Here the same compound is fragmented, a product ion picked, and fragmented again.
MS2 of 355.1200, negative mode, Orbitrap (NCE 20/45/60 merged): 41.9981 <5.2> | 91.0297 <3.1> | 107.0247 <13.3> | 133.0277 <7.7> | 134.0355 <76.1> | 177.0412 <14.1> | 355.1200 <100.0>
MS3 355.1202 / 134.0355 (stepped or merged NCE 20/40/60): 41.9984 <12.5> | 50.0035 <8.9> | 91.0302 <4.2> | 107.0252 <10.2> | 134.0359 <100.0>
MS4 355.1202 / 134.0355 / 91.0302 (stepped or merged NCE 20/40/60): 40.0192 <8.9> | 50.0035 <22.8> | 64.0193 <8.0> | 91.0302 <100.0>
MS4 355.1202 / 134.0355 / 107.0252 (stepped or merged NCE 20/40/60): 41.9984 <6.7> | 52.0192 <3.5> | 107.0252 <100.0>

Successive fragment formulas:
C21H15N4O2-, minus C15H11NO gives C6H4N3O-, minus CHNO gives C5H3N2-
C21H15N4O2-, minus C15H11NO gives C6H4N3O-, minus CHN gives C5H3N2O-
Give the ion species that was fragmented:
[M-H]-
Suggest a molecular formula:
C21H16N4O2
SMILES:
O=C(c1ccc2[nH]c(=O)[nH]c2n1)N1Cc2ccccc2-c2ccccc2C1
